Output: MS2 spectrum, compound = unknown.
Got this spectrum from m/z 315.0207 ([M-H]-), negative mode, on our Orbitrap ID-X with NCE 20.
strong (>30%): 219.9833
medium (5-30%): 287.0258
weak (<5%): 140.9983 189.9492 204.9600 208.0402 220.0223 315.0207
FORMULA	C12H13ClN2O4S
SMILES	S(=O)(=O)(NCCc1cnoc1)c1ccc(OC)c(Cl)c1
